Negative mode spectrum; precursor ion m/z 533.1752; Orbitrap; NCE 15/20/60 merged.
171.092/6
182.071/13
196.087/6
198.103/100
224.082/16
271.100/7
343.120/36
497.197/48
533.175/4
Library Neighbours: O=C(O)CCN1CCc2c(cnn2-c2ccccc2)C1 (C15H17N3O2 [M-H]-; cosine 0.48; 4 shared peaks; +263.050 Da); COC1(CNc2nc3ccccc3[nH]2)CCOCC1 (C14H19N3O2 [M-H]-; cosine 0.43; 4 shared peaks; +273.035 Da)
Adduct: [M+Cl]-
Neutral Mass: 498.2056
Formula: C32H26N4O2
Class: Benzenoids > Benzene and substituted derivatives > Anilides
Smiles: Cc1nc2c([nH]1)CCN(C(=O)c1ccc(NC(=O)c3ccccc3-c3ccccc3)cc1)c1ccccc1-2
Name: Conivaptan
